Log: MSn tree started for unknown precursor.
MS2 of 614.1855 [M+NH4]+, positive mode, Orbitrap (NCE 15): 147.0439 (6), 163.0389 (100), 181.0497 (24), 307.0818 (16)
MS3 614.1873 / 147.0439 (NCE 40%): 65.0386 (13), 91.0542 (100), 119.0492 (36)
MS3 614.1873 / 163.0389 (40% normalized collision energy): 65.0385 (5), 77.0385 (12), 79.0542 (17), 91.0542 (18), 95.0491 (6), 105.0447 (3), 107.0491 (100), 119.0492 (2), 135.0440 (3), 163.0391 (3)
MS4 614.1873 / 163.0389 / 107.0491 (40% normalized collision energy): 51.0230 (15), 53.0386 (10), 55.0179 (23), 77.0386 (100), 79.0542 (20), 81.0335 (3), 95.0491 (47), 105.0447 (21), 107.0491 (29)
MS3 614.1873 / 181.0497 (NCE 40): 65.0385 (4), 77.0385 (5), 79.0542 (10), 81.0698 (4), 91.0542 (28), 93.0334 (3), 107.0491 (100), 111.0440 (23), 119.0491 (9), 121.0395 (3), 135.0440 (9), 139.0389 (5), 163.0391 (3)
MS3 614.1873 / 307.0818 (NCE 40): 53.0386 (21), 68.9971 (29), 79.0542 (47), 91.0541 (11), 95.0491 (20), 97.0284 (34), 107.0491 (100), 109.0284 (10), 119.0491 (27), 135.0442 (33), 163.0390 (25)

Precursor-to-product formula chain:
C30H32NO13+, minus C21H25NO11 gives C9H7O2+
C30H32NO13+, minus C21H25NO10 gives C9H7O3+, minus C2O2 gives C7H7O+
C30H32NO13+, minus C21H23NO9 gives C9H9O4+
C30H32NO13+, minus C15H17NO6 gives C15H15O7+
Question: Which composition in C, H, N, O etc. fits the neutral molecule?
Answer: C30H28O13
Question: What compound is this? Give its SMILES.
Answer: O=C1C=CC(O)(C=CC(=O)OCC2OC(Oc3ccc(O)cc3)C(O)C(OC(=O)C=CC3(O)C=CC(=O)C=C3)C2O)C=C1
